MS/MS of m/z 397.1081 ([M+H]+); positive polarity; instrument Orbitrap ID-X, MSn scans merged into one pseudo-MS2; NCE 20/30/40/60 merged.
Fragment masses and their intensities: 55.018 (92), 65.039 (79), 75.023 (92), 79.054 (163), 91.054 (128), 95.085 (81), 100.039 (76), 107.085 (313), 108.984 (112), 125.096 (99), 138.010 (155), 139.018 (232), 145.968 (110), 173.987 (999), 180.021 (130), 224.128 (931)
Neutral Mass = 396.1007
Precursor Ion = C19H23Cl2N2O3+
Formula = C19H22Cl2N2O3
Rdbe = 9
Groups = amide, lactam, benzene ring, aryl chloride
Smiles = O=C(C1CC(=O)N(c2cc(Cl)cc(Cl)c2)C1)N1CC(C2CCOCC2)C1
